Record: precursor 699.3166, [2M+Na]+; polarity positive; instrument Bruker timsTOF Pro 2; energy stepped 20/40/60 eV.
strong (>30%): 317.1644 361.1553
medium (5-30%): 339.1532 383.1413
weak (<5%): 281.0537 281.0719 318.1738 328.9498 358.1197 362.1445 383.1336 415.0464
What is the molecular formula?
C17H23FN2O4
In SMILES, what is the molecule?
O(C)c1ccc(F)cc1CN1CCN(C(=O)C(CC)C(=O)O)CC1
